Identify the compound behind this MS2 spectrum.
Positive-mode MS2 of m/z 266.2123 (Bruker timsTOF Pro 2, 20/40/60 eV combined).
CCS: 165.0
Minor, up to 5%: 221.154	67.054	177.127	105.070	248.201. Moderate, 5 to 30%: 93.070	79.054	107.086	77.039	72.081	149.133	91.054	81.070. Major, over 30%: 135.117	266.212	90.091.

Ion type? [M+H]+
Looking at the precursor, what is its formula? C16H28NO2+
Which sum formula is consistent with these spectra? C16H27NO2
Hydrogen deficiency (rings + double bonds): 4
Predicted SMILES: CCN(CCO)C(=O)CC12CC3CC(CC(C3)C1)C2
